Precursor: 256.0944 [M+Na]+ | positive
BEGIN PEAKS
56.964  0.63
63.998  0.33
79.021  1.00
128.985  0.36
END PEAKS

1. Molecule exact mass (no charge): 233.1052
2. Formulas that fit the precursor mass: C13H15NO3 (-0.1 ppm), C11H17F2NS (+0.9 ppm), C6H15N7OS (-3.0 ppm), C7H16N5O2P (+4.4 ppm); 6 CHNOPSFCl formulas within 5 ppm
3. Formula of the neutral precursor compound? C13H15NO3
4. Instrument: Orbitrap ID-X
5. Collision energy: NCE 60%
